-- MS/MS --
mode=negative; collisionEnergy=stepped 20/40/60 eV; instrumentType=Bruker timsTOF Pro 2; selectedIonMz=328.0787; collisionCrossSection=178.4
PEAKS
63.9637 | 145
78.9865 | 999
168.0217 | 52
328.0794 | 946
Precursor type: [M-H]-
What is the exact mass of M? 329.0852
Formula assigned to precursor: C15H19ClNO3S-
Top-ranked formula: C15H20ClNO3S
Ring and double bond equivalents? 6
Proposed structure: Cc1cc(C(=O)NC2CCCCC2S(C)(=O)=O)ccc1Cl
Structure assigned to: 4-chloro-N-[(1R,2R)-2-methanesulfonylcyclohexyl]-3-methylbenzamide
